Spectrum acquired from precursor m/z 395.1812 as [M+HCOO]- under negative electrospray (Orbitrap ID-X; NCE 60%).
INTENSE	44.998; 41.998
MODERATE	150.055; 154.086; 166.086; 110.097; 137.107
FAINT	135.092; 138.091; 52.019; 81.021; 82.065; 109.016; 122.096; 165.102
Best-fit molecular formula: C18H26N2O5. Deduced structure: COC(=O)C(CC(C)C)NC(=O)CCNC(=O)c1cccc(OC)c1.
